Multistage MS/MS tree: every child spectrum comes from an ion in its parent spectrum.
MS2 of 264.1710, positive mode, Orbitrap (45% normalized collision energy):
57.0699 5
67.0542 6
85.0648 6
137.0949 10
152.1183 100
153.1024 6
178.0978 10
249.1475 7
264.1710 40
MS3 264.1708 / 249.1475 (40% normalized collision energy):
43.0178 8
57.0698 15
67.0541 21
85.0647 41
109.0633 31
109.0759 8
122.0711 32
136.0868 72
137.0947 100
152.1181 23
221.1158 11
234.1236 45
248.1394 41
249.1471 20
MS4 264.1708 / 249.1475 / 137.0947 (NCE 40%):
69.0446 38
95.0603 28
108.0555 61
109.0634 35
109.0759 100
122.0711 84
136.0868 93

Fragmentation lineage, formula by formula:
C14H22N3O2+, minus CH3 gives C13H19N3O2+, minus C6H8O2 gives C7H11N3+
Adduct	[M+H]+
Formula	C14H21N3O2
Smiles	CC(C)(C)c1ncc(NC(=O)C2CCOCC2)cn1
